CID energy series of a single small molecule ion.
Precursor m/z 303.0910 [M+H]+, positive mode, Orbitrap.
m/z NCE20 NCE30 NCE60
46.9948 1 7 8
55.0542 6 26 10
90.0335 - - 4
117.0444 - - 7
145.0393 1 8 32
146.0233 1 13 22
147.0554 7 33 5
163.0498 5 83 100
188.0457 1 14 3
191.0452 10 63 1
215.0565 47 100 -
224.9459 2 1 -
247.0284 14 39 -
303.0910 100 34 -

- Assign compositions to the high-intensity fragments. 247.0284 C10H7N4O2S+, 215.0565 C10H7N4O2+, 55.0542 C4H7+
- From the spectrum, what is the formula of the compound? C14H14N4O2S
- Assigned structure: c1(=O)nc(SCCCC)[nH]n2c(=O)c3ccccc3nc12
